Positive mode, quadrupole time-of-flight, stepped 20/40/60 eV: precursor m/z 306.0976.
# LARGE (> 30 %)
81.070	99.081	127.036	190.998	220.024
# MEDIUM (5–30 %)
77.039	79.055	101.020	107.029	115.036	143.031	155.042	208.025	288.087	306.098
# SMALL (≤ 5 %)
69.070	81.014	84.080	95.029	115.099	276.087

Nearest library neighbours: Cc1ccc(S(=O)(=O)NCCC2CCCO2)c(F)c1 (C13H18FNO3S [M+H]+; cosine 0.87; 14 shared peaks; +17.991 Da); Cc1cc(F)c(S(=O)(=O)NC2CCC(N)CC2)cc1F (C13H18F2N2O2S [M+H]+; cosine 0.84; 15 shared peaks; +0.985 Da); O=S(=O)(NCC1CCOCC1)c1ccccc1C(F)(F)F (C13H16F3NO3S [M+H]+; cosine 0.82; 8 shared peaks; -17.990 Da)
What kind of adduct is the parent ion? [M+H]+
Give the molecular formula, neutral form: C13H17F2NO3S
Best-matching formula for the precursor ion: C13H18F2NO3S+
Assign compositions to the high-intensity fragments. 220.024 C8H8F2NO2S+, 190.998 C7H5F2O2S+, 127.036 C7H5F2+, 99.081 C6H11O+, 81.070 C6H9+
Annotation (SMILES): Cc1cc(F)c(S(=O)(=O)NCC2CCOCC2)cc1F
